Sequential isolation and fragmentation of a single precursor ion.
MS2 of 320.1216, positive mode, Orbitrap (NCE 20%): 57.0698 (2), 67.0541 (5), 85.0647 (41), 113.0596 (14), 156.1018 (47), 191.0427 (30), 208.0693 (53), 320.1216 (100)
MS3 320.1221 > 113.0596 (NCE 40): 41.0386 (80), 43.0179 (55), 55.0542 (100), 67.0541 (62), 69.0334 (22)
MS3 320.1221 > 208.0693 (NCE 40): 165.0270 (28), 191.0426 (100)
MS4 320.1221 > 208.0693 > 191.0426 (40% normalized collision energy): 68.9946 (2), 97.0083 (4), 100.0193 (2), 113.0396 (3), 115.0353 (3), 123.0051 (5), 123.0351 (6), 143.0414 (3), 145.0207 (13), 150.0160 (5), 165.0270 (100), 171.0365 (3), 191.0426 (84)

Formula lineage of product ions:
C13H17F3N3O3+ -(C7H8F3N3O)-> C6H9O2+
C13H17F3N3O3+ -(C6H8O2)-> C7H9F3N3O+ -(H3N)-> C7H6F3N2O+
Question: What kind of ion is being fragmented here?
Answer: [M+H]+
Question: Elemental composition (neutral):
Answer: C13H16F3N3O3
Question: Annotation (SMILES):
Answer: O=C(NCCn1nc(C(F)(F)F)ccc1=O)C1CCOCC1
